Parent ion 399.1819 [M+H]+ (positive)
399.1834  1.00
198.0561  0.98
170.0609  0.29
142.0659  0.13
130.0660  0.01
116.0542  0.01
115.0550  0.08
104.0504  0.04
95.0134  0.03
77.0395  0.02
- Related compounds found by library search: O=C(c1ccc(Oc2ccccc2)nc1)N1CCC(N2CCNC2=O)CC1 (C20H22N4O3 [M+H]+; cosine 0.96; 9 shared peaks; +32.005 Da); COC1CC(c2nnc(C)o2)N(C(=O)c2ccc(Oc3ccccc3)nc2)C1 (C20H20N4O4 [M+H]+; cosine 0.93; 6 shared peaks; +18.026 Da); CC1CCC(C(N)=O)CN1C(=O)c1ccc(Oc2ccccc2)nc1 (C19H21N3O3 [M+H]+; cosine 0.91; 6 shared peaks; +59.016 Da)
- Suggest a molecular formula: C24H22N4O2
- Groups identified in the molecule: amide, benzene ring, pyridine, piperidine, imidazole
- Structure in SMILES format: c12ccccc1[nH]c(C1CCN(C(=O)c3ccc(Oc4ccccc4)nc3)CC1)n2
- Any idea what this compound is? 2-[1-(6-phenoxypyridine-3-carbonyl)piperidin-4-yl]-1H-1,3-benzodiazole
- MS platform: Bruker timsTOF Pro 2
- CE: 20/40/60 eV combined
- CCS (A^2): 204.0
